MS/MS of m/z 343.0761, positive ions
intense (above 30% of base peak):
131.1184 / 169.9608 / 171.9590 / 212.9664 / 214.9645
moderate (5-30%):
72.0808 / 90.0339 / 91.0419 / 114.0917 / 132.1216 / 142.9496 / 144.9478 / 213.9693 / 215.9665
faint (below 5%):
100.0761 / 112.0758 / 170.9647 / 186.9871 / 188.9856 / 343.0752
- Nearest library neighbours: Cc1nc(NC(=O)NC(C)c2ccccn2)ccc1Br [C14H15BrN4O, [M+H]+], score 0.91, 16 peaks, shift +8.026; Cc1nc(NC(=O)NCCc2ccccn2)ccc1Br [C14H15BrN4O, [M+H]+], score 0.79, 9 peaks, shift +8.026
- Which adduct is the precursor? [M+H]+
- Identify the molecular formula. C13H19BrN4O2
- Which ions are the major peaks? 212.9664 C7H6BrN2O+; 169.9608 C6H5BrN+; 131.1184 C6H15N2O+; 114.0917 C6H12NO+; 91.0419 C6H5N+
- Compound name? 3-{[(5-bromo-6-methylpyridin-2-yl)carbamoyl]amino}-N,2,2-trimethylpropanamide
- Propose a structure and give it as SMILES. CNC(=O)C(C)(C)CNC(=O)Nc1ccc(Br)c(C)n1
- Which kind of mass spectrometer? Bruker timsTOF Pro 2
- Collision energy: 20/40/60 eV combined
- CCS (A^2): 171.8
